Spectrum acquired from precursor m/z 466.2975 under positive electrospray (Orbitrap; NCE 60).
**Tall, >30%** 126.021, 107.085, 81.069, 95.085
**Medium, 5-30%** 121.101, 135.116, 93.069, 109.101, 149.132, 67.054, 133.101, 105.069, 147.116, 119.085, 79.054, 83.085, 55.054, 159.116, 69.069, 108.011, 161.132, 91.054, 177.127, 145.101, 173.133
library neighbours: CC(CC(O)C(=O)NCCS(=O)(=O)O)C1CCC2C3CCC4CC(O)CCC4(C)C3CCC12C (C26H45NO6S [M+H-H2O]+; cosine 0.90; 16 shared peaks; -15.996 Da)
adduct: [M+H-H2O]+
neutral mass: 483.3018
candidate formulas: C26H45NO5S (-2.2 ppm), C24H44F3NO3S (+2.9 ppm), C20H43F2N7S2 (+3.8 ppm); 37 CHNOPSFCl formulas within 5 ppm
formula: C26H45NO5S
class: Steroids and steroid derivatives
np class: Terpenoids; Steroids
smiles: CC(CCC(=O)NCCS(=O)(=O)O)C1CCC2C3CCC4CC(O)CCC4(C)C3CCC12C
name: Taurolithocholic acid
main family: Hominidae
